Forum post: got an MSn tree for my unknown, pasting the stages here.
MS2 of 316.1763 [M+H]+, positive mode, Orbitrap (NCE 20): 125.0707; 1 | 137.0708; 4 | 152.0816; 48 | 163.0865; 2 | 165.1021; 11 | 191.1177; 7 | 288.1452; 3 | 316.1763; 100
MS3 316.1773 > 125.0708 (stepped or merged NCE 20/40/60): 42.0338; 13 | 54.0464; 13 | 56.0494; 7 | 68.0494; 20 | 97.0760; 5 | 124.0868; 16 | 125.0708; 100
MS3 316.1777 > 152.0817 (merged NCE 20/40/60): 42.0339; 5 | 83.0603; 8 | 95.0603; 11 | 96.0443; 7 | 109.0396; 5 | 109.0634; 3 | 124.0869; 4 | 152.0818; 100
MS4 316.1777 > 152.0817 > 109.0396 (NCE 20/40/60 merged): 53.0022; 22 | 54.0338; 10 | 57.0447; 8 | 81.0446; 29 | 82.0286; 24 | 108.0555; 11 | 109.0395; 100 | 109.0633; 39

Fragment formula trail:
C16H22N5O2+ -(C9H12N2O)-> C7H10N3O+ -(C2H5N)-> C5H5N2O+
formula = C16H21N5O2
smiles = CCOc1cccc(N2CCN(c3nccc(OC)n3)CC2)n1
